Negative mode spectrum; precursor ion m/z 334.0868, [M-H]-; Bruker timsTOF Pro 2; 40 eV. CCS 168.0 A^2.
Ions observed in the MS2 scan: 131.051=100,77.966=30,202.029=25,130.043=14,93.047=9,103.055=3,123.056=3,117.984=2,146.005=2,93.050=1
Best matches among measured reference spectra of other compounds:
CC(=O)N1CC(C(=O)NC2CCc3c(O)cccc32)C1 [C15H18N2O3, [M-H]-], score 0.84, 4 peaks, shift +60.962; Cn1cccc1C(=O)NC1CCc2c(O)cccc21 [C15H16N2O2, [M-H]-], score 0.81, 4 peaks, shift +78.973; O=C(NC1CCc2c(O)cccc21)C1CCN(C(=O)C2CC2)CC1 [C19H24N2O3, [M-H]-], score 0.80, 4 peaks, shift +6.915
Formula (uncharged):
C15H17N3O4S
Peak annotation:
202.029 C6H8N3O3S-; 131.051 C9H7O-; 77.966 NO2S-
Determine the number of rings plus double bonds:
9
Molecular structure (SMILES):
O=S(=O)(NC1CCc2c(O)cccc21)c1cnn2c1OCCC2
